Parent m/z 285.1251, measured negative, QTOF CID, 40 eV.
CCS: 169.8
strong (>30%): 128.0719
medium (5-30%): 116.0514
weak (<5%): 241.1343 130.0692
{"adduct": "[M-H]-", "formula": "C16H18N2O3", "groups": "carboxylic acid; amide; benzene ring; indole; piperidine", "name": "1-[2-(1H-indol-1-yl)acetyl]piperidine-3-carboxylic acid", "smiles": "O=C(O)C1CCCN(C(=O)Cn2ccc3ccccc32)C1"}
